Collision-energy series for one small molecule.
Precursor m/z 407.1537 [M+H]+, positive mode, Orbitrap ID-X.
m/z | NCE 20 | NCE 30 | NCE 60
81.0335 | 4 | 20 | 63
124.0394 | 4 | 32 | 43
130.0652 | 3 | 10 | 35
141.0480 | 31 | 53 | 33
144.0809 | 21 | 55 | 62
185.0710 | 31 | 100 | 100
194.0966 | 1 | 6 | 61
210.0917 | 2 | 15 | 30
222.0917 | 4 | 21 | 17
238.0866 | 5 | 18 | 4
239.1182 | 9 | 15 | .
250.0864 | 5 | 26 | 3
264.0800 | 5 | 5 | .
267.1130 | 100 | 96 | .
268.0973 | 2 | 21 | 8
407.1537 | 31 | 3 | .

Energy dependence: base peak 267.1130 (C16H15N2O2+) at low CE -> 185.0710 (C11H9N2O+) at high CE.
fragments: 267.1130 C16H15N2O2+, 250.0864 C16H12NO2+, 239.1182 C15H15N2O+, 238.0866 C15H12NO2+, 185.0710 C11H9N2O+, 144.0809 C10H10N+, 141.0480 C6H9N2S+, 130.0652 C9H8N+
formula: C22H22N4O2S
smiles: Cc1cc(C)nc(SCc2ccc(C(=O)NCCc3c[nH]c4ccccc34)o2)n1
name: 5-{[(4,6-dimethylpyrimidin-2-yl)sulfanyl]methyl}-N-[2-(1H-indol-3-yl)ethyl]furan-2-carboxamide
